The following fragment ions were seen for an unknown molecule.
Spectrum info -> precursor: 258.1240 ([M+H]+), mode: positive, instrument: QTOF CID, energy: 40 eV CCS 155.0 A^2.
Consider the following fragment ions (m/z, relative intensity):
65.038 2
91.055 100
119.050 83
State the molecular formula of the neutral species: C14H15N3O2
Proposed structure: Cc1ccccc1C(=O)NC1(c2ncon2)CCC1
